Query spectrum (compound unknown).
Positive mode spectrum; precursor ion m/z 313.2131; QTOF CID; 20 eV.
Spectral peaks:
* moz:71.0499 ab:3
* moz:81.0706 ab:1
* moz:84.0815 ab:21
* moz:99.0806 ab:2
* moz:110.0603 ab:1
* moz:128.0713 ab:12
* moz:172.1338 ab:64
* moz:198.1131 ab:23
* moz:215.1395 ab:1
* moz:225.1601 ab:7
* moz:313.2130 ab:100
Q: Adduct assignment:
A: [M+H]+
Q: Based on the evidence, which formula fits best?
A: C16H28N2O4
Q: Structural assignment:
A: O1CCC(OC2CCN(C(=O)NC3CCCOCC3)CC2)C1
